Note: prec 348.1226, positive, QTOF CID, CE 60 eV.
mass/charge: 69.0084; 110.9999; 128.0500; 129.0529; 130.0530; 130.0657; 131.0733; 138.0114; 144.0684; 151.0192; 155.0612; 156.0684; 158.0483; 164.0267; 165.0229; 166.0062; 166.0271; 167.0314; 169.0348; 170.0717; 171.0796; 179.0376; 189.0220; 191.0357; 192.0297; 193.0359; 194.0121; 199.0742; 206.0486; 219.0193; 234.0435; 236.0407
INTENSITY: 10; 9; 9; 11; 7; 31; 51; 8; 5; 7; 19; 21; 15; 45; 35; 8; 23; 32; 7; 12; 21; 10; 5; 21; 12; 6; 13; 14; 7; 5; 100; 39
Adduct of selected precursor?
[M+H]+
Empirical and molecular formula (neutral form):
C16H18ClN5O2
Assigned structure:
CCN1CN(C(=O)Nc2cc(C)n(-c3cccc(Cl)c3)n2)CC1=O
